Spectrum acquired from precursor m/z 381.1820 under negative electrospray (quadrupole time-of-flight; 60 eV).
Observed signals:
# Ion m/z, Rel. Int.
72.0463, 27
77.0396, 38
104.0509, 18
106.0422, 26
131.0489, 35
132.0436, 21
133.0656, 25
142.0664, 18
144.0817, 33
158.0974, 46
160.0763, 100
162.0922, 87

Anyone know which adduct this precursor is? [M-H]-. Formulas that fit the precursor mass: C22H26N2O4 (+0.1 ppm), C17H26F4N2O3 (+3.5 ppm), C22H27ClN4 (-8.2 ppm), C16H32FN2O3PS (+9.8 ppm); 70 CHNOPSFCl formulas within 10 ppm. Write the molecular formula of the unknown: C22H26N2O4. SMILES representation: COc1ccc2c(c1)CCCN(C(C)C(=O)NCc1ccc(C(=O)O)cc1)C2.
